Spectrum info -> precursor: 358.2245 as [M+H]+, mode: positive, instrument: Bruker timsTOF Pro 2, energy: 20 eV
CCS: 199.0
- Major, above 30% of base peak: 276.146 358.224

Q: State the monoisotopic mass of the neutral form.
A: 357.2165
Q: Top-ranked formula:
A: C19H27N5O2
Q: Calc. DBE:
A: 9
Q: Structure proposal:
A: Cn1cc(C2CN(c3cncc(OC4CCCCC4)n3)CC2CO)cn1
